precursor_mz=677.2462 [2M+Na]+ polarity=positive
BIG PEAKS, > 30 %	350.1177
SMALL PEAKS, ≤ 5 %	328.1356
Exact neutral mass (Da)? 327.1282. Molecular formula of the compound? C16H19F2NO4. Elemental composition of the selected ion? C32H38F4N2NaO8+. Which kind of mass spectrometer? Bruker timsTOF Pro 2. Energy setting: 20 eV. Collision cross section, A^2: 241.5.
